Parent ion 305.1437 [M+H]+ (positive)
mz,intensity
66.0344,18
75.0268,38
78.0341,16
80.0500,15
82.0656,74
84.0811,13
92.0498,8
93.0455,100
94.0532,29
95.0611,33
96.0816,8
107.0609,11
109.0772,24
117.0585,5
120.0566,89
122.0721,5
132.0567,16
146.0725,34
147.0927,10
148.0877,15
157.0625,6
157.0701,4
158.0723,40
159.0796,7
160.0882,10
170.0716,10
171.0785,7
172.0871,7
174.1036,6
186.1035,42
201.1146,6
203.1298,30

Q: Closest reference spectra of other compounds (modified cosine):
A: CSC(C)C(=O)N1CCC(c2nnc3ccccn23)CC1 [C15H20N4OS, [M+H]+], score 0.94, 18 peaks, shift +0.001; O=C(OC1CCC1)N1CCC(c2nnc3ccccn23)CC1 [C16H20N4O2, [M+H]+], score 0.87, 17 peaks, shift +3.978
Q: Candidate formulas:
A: C10H23F2N2O4P (+0.2 ppm), C15H26ClO2P (+1.7 ppm), C15H20N4OS (+2.1 ppm), C8H17FN10S (+7.2 ppm), C12H24N4OS2 (-9.0 ppm); 32 CHNOPSFCl formulas within 10 ppm
Q: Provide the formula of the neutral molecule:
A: C15H20N4OS
Q: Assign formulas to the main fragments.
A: 186.1035 C11H12N3+, 158.0723 C9H8N3+, 120.0566 C6H6N3+, 82.0656 C5H8N+, 75.0268 C3H7S+
Q: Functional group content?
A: amide, thioether, pyridine, piperidine
Q: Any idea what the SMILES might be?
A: CSCCC(=O)N1CCC(c2nnc3ccccn23)CC1
Q: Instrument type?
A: Bruker timsTOF Pro 2
Q: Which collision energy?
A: 60 eV
Q: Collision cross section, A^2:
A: 164.7
